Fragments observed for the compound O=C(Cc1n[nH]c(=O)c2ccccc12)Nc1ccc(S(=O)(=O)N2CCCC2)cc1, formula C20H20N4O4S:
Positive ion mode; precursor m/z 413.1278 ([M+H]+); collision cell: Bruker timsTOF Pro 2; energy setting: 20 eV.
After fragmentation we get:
**TALL (30-100%)** 227.0855, 413.1282 [C20H21N4O4S+]
**MEDIUM (5-30%)** 156.0120 [C6H6NO2S+], 159.0560 [C9H7N2O+], 187.0506 [C10H7N2O2+], 342.0535 [C16H12N3O4S+]
**SHORT (0-5%)** 229.0816, 278.0922 [C16H12N3O2+]
Ion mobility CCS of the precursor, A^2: 202.1
